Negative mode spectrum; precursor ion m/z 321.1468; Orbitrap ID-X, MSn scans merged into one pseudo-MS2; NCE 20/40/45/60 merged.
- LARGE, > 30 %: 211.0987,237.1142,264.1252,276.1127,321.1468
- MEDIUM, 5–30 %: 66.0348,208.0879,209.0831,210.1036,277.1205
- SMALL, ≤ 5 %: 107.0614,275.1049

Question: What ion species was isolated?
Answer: [M-H]-
Question: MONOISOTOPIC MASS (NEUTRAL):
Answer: 322.1542
Question: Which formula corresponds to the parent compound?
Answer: C17H18N6O
Question: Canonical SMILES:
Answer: OCCn1cc(Nc2nc(-c3cccnc3)nc3c2CCC3)cn1
